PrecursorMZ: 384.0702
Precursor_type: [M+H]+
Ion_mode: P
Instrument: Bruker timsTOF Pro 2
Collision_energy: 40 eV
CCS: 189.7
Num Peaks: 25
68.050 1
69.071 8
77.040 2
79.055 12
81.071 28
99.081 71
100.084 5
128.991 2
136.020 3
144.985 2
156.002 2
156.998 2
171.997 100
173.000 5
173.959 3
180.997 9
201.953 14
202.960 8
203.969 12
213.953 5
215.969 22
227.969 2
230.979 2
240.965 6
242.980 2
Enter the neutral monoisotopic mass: 383.0619. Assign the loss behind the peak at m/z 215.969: C7H12N4O. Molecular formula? C15H15ClFN5O2S. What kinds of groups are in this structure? thioether; benzene ring; aryl fluoride; aryl chloride. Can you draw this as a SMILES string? Fc1cc(Cl)c2oc(SCc3nnnn3CC3CCOCC3)nc2c1.
